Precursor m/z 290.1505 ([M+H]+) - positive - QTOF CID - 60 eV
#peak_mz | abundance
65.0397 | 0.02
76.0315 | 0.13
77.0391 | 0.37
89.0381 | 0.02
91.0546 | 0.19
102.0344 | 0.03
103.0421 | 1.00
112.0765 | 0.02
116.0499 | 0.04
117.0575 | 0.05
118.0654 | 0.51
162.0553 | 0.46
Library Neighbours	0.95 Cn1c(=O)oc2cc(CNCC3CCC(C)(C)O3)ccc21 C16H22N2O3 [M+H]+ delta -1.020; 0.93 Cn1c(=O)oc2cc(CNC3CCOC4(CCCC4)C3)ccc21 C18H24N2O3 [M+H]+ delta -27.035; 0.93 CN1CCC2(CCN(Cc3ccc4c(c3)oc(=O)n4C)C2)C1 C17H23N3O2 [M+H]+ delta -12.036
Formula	C15H19N3O3
Rdbe	8
Smiles	CN1CC(NCc2ccc3c(c2)oc(=O)n3C)CCC1=O
Name	3-methyl-6-{[(1-methyl-6-oxopiperidin-3-yl)amino]methyl}-2,3-dihydro-1,3-benzoxazol-2-one
